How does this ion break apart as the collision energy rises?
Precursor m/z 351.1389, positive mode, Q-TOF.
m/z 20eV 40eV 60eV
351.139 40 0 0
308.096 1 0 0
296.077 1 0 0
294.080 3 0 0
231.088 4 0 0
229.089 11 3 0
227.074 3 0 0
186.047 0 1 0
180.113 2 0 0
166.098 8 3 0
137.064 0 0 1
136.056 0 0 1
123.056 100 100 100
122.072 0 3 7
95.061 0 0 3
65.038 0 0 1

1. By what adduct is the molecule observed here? [M+H]+
2. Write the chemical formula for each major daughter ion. 123.056 C6H7N2O+
3. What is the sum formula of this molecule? C17H20ClFN4O
4. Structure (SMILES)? Cc1[nH]nc(C(=O)N2CCN(c3ccc(Cl)c(F)c3)CC2C)c1C
